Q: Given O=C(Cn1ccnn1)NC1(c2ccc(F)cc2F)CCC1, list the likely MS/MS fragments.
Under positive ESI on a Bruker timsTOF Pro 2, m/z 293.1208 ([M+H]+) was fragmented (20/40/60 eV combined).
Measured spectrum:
293.122 999 C14H15F2N4O+
167.067 819 C10H9F2+
127.036 773 C7H5F2+
127.062 293 C4H7N4O+
139.036 275 C8H5F2+
70.041 141 C2H4N3+
119.030 92
82.041 62
165.051 55 C10H7F2+
110.036 48 C4H4N3O+
265.090 43 C12H11F2N4O+
147.061 43 C10H8F+
152.044 43 C9H6F2+
151.036 35 C9H5F2+
181.083 34
99.023 31
147.036 28
179.068 23
164.044 22 C10H6F2+
146.053 22
